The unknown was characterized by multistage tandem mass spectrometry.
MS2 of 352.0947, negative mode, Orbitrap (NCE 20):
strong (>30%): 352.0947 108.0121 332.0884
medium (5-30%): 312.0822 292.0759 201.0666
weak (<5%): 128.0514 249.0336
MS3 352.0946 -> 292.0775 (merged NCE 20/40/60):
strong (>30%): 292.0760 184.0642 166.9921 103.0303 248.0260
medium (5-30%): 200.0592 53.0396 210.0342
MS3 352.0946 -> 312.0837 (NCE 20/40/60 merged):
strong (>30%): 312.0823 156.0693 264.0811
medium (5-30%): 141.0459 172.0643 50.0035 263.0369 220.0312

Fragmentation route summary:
C13H17F3N3O3S- -(F3H3)-> C13H14N3O3S-
C13H17F3N3O3S- -(F2H2)-> C13H15FN3O3S-
ADDUCT	[M-H]-
FORMULA	C13H18F3N3O3S
SMILES	CCC(CC(F)(F)F)C(=O)Nc1ccc(S(=O)(=O)N(C)C)cn1
